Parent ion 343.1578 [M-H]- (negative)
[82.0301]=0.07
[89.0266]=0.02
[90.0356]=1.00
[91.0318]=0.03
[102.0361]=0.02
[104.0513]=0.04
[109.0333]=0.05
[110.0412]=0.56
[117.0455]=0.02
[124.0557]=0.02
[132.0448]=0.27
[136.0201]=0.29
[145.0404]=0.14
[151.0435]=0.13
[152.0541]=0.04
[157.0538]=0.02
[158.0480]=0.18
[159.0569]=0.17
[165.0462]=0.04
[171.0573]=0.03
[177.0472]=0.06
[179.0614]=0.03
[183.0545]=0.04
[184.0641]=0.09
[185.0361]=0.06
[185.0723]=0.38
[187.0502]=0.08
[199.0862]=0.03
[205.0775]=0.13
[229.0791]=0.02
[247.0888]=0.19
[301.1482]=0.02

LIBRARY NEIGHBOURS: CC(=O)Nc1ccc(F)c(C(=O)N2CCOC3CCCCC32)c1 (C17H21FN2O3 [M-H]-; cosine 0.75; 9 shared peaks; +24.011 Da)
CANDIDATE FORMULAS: C18H21FN4O2 (+0.6 ppm), C18H29FOS2 (+2.0 ppm), C12H27Cl2FN6 (-2.2 ppm); 53 CHNOPSFCl formulas within 10 ppm
FORMULA: C18H21FN4O2
SMILES: CC(=O)Nc1ccc(F)c(C(=O)N2CCC(Cc3cnn(C)c3)C2)c1
INSTRUMENT: Bruker timsTOF Pro 2
COLLISION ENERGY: 60 eV
CCS: 178.4
